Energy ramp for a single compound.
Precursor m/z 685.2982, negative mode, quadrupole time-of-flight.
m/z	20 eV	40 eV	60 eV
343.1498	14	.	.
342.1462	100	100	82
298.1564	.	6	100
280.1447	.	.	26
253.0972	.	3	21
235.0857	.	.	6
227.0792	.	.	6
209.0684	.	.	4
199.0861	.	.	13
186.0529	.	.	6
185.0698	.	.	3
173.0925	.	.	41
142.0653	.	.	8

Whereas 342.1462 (C18H20N3O4-) is the most intense fragment under gentle conditions, 298.1564 (C17H20N3O2-) prevails under harsh ones.
Question: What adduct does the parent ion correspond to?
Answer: [2M-H]-
Question: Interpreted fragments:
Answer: 342.1462 C18H20N3O4-; 298.1564 C17H20N3O2-; 280.1447 C17H18N3O-; 253.0972 C15H13N2O2-; 199.0861 C12H11N2O-; 173.0925 C7H13N2O3-
Question: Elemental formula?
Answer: C18H21N3O4
Question: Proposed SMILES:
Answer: CN(CC(=O)O)C1CN(C(=O)c2ccc(-c3ccccc3)[nH]2)CC1O
